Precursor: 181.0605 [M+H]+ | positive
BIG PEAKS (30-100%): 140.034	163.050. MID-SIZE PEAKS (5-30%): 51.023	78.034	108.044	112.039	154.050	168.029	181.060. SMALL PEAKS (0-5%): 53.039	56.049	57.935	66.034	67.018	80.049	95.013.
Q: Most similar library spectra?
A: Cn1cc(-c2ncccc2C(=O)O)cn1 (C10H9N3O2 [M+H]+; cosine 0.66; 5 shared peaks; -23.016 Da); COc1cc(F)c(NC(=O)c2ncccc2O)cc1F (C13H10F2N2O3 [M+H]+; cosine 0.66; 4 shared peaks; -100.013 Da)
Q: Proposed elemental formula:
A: C8H8N2O3
Q: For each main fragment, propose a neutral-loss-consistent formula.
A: 163.050 C8H7N2O2+; 108.044 C6H6NO+; 78.034 C5H4N+
Q: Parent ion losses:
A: H2O (water) to 163.050
Q: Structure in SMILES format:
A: CNC(=O)c1ccc(C(=O)O)cn1
Q: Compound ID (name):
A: 6-(methylcarbamoyl)pyridine-3-carboxylic acid
Q: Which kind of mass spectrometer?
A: Orbitrap ID-X, MSn scans merged into one pseudo-MS2
Q: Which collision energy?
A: stepped or merged NCE 20/30/40/60
